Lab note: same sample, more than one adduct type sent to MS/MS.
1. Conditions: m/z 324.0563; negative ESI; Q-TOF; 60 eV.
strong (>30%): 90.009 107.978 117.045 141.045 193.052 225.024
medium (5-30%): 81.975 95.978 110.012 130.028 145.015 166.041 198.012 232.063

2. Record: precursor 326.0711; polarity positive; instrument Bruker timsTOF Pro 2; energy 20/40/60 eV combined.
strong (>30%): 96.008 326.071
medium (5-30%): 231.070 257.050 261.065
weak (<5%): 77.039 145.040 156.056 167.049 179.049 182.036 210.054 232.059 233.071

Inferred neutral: 325.0636 from 324.0563 as [M-H]-, 325.0638 from 326.0711 as [M+H]+
{"formula": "C15H11N5O2S", "fragments": "from the [M-H]- precursor, 225.024 C11H5N4S-, 198.012 C10H4N3S-, 193.052 C11H5N4-, 166.041 C10H4N3-", "smiles": "CSc1nn(-c2ccccc2)c(NC(=O)c2cocn2)c1C#N"}
